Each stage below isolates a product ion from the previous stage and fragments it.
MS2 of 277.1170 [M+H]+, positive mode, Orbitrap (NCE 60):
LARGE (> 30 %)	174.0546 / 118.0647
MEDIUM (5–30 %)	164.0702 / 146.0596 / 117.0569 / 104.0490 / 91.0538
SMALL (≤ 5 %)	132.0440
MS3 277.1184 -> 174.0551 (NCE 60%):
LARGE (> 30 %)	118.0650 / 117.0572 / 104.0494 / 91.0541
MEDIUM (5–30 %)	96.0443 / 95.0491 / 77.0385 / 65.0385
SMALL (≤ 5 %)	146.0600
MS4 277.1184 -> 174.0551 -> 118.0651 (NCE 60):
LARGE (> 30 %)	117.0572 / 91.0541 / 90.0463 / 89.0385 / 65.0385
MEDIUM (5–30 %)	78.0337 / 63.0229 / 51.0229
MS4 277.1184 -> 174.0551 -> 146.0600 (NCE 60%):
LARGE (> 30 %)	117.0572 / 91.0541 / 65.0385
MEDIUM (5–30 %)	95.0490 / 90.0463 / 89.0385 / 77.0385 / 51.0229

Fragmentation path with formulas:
C14H17N2O4+ -(C4H9NO2)-> C10H8NO2+ -(C2O2)-> C8H8N+
C14H17N2O4+ -(C4H9NO2)-> C10H8NO2+ -(CO)-> C9H8NO+
Write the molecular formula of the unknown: C14H16N2O4. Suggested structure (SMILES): c1(C(=O)NCCCC(=O)O)ccc2c(c1)CCC(=O)N2.
